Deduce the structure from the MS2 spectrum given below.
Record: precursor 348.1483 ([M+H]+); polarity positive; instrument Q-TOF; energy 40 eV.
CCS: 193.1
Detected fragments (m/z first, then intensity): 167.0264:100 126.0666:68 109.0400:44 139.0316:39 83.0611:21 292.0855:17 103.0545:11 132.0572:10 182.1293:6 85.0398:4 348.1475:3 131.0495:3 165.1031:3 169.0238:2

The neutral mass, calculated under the [M+H]+ assumption, is 348.1483 - 1.0073 = 347.1410 Da.
Elemental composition C18H22ClN3O2 (+2.8 ppm, RDBE 9), picked from 65 formulas within 10 ppm.
Fragments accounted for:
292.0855 C14H15ClN3O2+, loss of butene (C4H8)
167.0264 C9H8ClO+, loss of C9H15N3O
139.0316 C8H8Cl+, loss of C10H15N3O2
126.0666 C5H8N3O+, loss of C13H15ClO
109.0400 C5H5N2O+, loss of C13H18ClNO
103.0545 C8H7+, loss of C10H16ClN3O2
83.0611 C4H7N2+, loss of C14H16ClNO2
Fragments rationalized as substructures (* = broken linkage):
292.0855 *n1ncc(C(=O)NC2CCOc3c(Cl)cccc32)c1C
167.0264 *C1CCOc2c(Cl)cccc21
126.0666 *NC(=O)c1cnn(*)c1C
109.0400 *C(=O)c1cnn(*)c1C
Formula C18H22ClN3O2 - structure Cc1c(C(=O)NC2CCOc3c(Cl)cccc32)cnn1CC(C)C.
